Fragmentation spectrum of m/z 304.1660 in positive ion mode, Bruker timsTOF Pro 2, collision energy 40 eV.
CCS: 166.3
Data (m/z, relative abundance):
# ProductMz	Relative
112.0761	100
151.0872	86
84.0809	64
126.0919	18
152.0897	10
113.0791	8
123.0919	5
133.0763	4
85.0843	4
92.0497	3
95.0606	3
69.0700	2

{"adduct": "[M+H]+", "neutral_mass": "303.1583", "fragments": "151.0872 C8H11N2O+; 126.0919 C7H12NO+; 123.0919 C7H11N2+; 112.0761 C6H10NO+; 84.0809 C5H10N+", "formula": "C16H21N3O3", "smiles": "CC(=O)N1CCCC(C(=O)N2CCOc3nc(C)ccc32)C1"}
